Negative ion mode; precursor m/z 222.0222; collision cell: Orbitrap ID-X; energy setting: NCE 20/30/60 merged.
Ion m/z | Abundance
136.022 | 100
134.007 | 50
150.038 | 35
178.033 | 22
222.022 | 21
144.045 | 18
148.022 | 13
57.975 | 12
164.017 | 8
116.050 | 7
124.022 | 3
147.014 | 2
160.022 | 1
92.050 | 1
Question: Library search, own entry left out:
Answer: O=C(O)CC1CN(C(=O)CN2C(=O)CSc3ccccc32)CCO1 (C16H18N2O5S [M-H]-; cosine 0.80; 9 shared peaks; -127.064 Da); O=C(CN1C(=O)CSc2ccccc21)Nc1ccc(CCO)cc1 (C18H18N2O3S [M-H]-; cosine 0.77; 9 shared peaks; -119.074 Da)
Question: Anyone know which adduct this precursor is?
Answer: [M-H]-
Question: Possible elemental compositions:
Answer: C5H10ClN5OS (+0.1 ppm), C7H7F2NO5 (+1.1 ppm), C8H11F2NS2 (-2.8 ppm), C10H9NO3S (-3.8 ppm), C8H3F2N5O (-4.9 ppm); 6 CHNOPSFCl formulas within 5 ppm
Question: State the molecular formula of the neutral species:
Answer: C10H9NO3S
Question: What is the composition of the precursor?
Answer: C10H8NO3S-
Question: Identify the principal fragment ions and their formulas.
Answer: 150.038 C8H8NS-, 136.022 C7H6NS-, 134.007 C7H4NS-
Question: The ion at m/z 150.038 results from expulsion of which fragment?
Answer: C2O3
Question: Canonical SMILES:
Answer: O=C(O)CN1C(=O)CSc2ccccc21
